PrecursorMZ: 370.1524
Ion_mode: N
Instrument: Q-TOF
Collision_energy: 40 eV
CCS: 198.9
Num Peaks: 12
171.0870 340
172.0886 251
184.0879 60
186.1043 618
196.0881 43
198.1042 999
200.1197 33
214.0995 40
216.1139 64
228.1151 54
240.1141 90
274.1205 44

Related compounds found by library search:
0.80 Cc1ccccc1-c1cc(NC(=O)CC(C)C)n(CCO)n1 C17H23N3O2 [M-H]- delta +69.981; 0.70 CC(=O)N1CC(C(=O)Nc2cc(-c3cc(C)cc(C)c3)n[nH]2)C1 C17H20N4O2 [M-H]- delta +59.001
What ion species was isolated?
[M-H]-
What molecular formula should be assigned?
C18H21N5O4
Compound:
N-[1-(2-hydroxyethyl)-3-(2-methylphenyl)-1H-pyrazol-5-yl]-2-[(3-methyl-1,2,4-oxadiazol-5-yl)methoxy]acetamide
SMILES:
Cc1noc(COCC(=O)Nc2cc(-c3ccccc3C)nn2CCO)n1
